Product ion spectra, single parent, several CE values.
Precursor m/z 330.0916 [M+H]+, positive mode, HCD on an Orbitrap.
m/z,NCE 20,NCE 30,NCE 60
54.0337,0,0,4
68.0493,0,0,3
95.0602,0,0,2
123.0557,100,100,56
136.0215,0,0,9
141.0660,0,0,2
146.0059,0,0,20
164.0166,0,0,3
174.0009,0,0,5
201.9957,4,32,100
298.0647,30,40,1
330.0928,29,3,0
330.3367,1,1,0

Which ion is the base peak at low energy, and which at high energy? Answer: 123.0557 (C6H7N2O+) and 201.9957 (C10H4NO2S+), respectively.
- Which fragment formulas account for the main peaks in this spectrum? 298.0647 C15H12N3O2S+, 201.9957 C10H4NO2S+, 146.0059 C8H4NS+, 123.0557 C6H7N2O+
- Which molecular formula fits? C16H15N3O3S
- Compound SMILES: COC(=O)c1sc2ccccc2c1NC(=O)c1c(C)cnn1C
